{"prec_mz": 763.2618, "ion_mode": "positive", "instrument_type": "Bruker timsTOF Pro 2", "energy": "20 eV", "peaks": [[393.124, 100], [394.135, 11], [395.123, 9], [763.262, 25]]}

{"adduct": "[2M+Na]+", "formula": "C20H22N2O3S"}
